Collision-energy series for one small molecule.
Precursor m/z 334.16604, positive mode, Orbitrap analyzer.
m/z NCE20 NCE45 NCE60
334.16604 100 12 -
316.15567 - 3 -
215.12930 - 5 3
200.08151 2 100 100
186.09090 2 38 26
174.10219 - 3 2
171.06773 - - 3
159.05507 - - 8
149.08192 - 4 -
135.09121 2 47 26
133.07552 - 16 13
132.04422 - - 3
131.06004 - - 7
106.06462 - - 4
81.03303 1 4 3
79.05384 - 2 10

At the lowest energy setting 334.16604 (C19H20N5O+) is the base peak; at the highest, 200.08151 (C11H10N3O+) is.
{"adduct": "[M+H]+", "formula": "C19H19N5O", "smiles": "c1(C(=O)Nc2cc(C)nn2-c2ccccc2)ncnc2c1CCCC2"}
